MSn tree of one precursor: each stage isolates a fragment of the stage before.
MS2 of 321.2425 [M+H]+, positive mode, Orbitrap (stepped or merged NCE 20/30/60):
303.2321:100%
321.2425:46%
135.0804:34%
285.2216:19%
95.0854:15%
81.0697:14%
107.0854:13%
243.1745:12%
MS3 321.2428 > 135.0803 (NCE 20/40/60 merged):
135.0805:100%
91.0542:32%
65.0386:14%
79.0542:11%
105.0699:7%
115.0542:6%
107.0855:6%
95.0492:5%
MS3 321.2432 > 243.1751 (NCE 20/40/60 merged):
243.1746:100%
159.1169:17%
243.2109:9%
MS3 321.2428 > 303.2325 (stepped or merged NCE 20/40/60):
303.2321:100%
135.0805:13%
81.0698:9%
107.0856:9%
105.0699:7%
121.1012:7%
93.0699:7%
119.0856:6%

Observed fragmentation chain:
C20H33O3+ -(C11H22O2)-> C9H11O+
C20H33O3+ -(C3H10O2)-> C17H23O+
C20H33O3+ -(H2O)-> C20H31O2+
Q: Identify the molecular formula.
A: C20H32O3
Q: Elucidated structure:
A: CC1=CC(=O)CC2C1(C)CCC(C)C2(C)CCC(C)CC(=O)O
Q: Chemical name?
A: DITERPENE DERIV 329
